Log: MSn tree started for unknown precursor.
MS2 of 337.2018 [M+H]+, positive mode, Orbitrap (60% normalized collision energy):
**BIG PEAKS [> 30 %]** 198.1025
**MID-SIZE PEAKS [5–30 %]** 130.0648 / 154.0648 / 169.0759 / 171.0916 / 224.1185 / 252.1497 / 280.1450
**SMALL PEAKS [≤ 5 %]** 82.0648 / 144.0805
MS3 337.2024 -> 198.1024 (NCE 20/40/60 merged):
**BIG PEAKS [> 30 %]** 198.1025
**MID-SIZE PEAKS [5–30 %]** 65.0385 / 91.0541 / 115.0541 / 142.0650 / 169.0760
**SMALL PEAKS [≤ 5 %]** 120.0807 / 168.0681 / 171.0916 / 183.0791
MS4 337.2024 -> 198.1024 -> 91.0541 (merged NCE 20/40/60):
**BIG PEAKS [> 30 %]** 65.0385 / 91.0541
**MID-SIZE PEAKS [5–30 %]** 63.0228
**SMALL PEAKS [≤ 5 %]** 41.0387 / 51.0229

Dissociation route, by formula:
C20H25N4O+ -(C8H13NO)-> C12H12N3+ -(C5H5N3)-> C7H7+
Suggest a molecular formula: C20H24N4O
Elucidated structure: Cc1ccccc1-c1ccc(N2CCC(C(=O)NC3CC3)CC2)nn1
